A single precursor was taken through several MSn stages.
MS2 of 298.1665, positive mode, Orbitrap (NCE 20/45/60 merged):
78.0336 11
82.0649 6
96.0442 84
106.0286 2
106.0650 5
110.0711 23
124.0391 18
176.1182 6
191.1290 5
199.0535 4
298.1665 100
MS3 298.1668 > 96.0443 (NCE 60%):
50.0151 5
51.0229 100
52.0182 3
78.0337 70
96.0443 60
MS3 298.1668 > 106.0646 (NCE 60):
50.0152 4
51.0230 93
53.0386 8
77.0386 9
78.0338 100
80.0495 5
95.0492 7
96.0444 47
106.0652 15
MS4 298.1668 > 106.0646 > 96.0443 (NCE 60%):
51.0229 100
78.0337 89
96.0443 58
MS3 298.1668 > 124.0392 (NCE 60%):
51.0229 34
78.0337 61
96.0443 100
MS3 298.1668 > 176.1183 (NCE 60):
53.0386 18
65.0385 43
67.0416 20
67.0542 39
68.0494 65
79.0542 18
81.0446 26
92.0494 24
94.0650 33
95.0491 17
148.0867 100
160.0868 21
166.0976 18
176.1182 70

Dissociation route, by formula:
C16H20N5O+ -(C11H14N4)-> C5H6NO+
C16H20N5O+ -(C6H6N2O)-> C10H14N3+
Q: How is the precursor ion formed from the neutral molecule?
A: [M+H]+
Q: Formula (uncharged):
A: C16H19N5O
Q: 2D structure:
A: O=C(c1ccccn1)N1CCC(c2nnc3n2CCC3)CC1
